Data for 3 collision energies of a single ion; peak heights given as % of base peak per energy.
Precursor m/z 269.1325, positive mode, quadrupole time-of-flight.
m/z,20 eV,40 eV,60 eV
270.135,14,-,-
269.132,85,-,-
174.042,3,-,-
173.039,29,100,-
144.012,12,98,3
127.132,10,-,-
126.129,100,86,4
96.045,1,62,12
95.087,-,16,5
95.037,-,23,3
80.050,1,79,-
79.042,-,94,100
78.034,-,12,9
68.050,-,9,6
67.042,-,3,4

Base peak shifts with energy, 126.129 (C8H16N+) first, then 79.042 (C5H5N+) at the top of the ramp.
Q: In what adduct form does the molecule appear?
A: [M+H]+
Q: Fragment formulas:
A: 173.039 C6H9N2O2S+, 144.012 C5H6NO2S+, 126.129 C8H16N+, 95.087 C7H11+, 80.050 C5H6N+, 79.042 C5H5N+, 78.034 C5H4N+
Q: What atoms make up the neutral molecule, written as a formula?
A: C13H20N2O2S
Q: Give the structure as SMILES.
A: CC1CCC(N(C)S(=O)(=O)c2cccnc2)CC1
